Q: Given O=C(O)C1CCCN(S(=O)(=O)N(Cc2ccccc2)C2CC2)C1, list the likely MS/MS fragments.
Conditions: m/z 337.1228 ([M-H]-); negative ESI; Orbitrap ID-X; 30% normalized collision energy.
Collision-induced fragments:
63.962,7
64.970,9
148.043,100
293.133,11
337.123,2
